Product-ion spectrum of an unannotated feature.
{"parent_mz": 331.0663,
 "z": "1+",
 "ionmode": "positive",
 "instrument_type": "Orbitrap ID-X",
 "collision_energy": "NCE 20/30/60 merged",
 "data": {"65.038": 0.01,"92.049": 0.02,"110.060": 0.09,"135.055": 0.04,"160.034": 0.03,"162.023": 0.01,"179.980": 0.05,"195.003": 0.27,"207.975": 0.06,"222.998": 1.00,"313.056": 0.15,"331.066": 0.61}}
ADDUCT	[M+H]+
NEUTRAL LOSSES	H2O (water) to 313.056
FORMULA	C17H15ClN2OS
SMILES	CCc1ccc2c(Cl)c(C(=O)NCc3ccccn3)sc2c1
